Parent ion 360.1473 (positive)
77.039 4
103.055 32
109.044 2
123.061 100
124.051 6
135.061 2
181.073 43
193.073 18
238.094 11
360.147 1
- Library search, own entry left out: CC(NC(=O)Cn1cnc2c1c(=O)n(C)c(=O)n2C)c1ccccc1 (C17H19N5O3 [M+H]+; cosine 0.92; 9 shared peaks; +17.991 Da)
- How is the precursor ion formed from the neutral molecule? [M+H]+
- What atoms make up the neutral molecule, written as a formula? C17H18FN5O3
- Identify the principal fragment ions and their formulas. 238.094 C9H12N5O3+; 123.061 C8H8F+
- Any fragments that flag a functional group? 109.044 = fluorobenzyl
- 2D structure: CC(NC(=O)Cn1cnc2c1c(=O)n(C)c(=O)n2C)c1ccc(F)cc1
- Instrument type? Bruker timsTOF Pro 2
- CE: 40 eV
- CCS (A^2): 184.4
